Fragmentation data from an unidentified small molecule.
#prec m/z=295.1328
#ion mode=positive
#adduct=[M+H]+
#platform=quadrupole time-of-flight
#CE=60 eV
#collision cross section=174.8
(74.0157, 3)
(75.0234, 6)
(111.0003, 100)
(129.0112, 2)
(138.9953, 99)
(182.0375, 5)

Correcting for [M+H]+, the parent compound comes out at 295.1328 - 1.0073 = 294.1255 Da.
34 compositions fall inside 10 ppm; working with C14H19ClN4O (+2.7 ppm; RDBE 7).
The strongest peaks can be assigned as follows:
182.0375 C9H9ClNO+, loss of C5H11N3
138.9953 C7H4ClO+, loss of C7H16N4
111.0003 C6H4Cl+, loss of C8H16N4O
75.0234 C6H3+, loss of C8H17ClN4O
Bond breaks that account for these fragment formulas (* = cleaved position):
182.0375 *CCNC(=O)c1ccc(Cl)cc1
138.9953 *C(=O)c1ccc(Cl)cc1
111.0003 *c1ccc(Cl)cc1
75.0234 *c1ccc(*)cc1
Confirmed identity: N-[2-({amino[(2-methylprop-2-en-1-yl)amino]methylidene}amino)ethyl]-4-chlorobenzamide, C14H19ClN4O, C=C(C)CNC(N)=NCCNC(=O)c1ccc(Cl)cc1
Chiral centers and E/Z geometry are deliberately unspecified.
